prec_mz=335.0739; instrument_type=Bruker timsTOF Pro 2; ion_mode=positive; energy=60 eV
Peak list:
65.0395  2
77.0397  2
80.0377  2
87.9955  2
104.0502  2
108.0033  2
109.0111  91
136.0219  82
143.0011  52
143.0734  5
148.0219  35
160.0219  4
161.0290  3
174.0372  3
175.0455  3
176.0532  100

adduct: [M+H]+
neutral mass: 334.0655
precursor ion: C15H16ClN4OS+
formula: C15H15ClN4OS
groups: amide; benzene ring; pyrazole; thiazole; aryl chloride
smiles: c12ccccc1sc(C(C)(C)NC(=O)c1nn(C)cc1Cl)n2
